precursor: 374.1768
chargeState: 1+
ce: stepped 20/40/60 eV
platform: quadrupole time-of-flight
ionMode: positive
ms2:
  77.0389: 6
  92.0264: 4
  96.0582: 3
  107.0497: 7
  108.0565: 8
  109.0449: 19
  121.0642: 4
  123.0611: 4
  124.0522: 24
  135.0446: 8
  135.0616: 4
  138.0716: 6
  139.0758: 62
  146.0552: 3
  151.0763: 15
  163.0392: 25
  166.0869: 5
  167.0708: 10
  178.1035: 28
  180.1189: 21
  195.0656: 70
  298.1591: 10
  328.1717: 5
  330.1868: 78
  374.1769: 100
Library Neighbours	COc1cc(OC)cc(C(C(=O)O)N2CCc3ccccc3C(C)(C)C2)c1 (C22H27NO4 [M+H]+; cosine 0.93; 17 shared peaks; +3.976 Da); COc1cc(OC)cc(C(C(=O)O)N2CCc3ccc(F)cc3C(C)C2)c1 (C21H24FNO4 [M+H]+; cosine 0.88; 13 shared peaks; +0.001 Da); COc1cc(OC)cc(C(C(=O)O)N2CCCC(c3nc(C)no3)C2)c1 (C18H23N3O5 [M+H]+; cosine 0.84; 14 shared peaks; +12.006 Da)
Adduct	[M+H]+
Neutral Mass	373.1689
Formula	C21H24FNO4
Precursor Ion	C21H25FNO4+
Neutral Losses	CO2 (carbon dioxide) to 330.1868
Rdbe	10
Smiles	c1(OC)cc(OC)cc(C(C(=O)O)N2CC(c3ccc(F)cc3)CC2C)c1
